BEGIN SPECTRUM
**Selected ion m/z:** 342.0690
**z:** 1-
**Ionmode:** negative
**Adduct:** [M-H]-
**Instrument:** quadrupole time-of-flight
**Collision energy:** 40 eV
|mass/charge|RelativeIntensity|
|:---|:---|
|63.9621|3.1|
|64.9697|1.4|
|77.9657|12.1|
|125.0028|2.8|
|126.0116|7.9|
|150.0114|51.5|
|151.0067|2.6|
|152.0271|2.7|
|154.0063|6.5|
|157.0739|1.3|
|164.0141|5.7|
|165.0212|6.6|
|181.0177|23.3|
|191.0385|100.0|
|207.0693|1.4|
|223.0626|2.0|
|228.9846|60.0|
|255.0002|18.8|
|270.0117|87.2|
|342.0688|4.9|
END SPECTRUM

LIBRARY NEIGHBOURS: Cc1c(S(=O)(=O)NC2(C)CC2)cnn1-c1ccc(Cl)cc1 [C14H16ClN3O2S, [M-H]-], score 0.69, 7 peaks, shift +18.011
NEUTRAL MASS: 343.0757
CANDIDATE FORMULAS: C14H16Cl2FN5 (-1.2 ppm), C14H18ClN3O3S (+1.6 ppm), C11H17Cl2F2N5O (-4.5 ppm), C18H18NO2PS (-9.6 ppm); 95 CHNOPSFCl formulas within 10 ppm
FORMULA: C14H18ClN3O3S
FRAGMENTS: 270.0117 C10H9ClN3O2S-, 255.0002 C10H8ClN2O2S-, 191.0385 C10H8ClN2-, 77.9657 NO2S-, 63.9621 O2S-
SMILES: CCC(CO)NS(=O)(=O)c1cnn(-c2ccccc2Cl)c1C
NAME: 1-(2-chlorophenyl)-N-(1-hydroxybutan-2-yl)-5-methyl-1H-pyrazole-4-sulfonamide
